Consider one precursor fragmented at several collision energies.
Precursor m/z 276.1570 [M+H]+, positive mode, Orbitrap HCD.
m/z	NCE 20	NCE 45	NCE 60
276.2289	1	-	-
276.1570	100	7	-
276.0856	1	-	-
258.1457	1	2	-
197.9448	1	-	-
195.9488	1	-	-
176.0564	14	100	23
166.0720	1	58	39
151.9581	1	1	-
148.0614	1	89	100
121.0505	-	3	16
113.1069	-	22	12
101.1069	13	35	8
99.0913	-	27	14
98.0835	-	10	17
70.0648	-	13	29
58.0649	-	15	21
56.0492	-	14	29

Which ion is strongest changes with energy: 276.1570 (C12H18N7O+) at the low end, 148.0614 (C6H6N5+) at the high end.
What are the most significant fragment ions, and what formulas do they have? 176.0564 C7H6N5O+, 148.0614 C6H6N5+, 121.0505 C5H5N4+, 113.1069 C6H13N2+, 101.1069 C5H13N2+, 99.0913 C5H11N2+, 98.0835 C5H10N2+, 70.0648 C4H8N+. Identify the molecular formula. C12H17N7O. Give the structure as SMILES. CC1CNCCN1C(=O)Cn1cnc2c(N)ncnc21.
